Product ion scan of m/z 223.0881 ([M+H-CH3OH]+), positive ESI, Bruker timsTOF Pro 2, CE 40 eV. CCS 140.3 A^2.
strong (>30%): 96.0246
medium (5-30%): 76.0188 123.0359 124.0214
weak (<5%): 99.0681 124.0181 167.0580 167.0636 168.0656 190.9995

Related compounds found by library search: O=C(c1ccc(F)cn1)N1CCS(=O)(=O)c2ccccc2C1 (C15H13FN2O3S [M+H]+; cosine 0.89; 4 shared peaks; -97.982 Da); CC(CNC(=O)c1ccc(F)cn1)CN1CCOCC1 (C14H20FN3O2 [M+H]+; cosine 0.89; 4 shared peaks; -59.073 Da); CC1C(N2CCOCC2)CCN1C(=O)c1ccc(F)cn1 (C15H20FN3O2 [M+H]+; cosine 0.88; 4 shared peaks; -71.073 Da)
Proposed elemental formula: C12H15FN2O3
What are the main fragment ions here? 124.0214 C6H3FNO+, 123.0359 C6H4FN2+, 96.0246 C5H3FN+
Functional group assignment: amide; methoxy; pyridine; morpholine; aryl fluoride
Annotation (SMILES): COCC1CN(C(=O)c2ccc(F)cn2)CCO1
Assigned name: 4-(5-fluoropyridine-2-carbonyl)-2-(methoxymethyl)morpholine
